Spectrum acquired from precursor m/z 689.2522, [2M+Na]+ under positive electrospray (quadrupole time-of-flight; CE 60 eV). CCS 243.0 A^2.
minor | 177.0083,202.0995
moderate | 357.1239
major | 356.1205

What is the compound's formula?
C17H20FN3OS
Q: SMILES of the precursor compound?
Cc1nc(CNC(=O)N2CCCC2Cc2cccc(F)c2)cs1
